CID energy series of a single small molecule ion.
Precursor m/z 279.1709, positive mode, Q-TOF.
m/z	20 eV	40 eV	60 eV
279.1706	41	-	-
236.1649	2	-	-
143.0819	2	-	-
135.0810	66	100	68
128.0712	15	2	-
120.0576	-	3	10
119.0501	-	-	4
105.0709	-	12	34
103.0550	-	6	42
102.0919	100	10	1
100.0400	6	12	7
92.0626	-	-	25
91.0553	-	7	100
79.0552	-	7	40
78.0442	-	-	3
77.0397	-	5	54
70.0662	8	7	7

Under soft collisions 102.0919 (C5H12NO+) leads; under hard collisions 91.0553 (C7H7+) leads.
adduct	[M+H]+
fragments	135.0810 C9H11O+, 128.0712 C6H10NO2+, 120.0576 C8H8O+, 105.0709 C8H9+, 103.0550 C8H7+, 102.0919 C5H12NO+, 100.0400 C4H6NO2+, 92.0626 C7H8+
formula	C15H22N2O3
smiles	COc1cc(C)cc(CNC(=O)N2CCC(OC)C2)c1
